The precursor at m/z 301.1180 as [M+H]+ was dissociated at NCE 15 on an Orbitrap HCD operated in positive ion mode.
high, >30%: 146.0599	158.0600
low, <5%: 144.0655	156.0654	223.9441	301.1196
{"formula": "C16H16N2O4", "groups": "carboxylic acid; amide; benzene ring; pyridine", "smiles": "O=C(O)C1CCC1C(=O)NCc1c[nH]c(=O)c2ccccc12"}
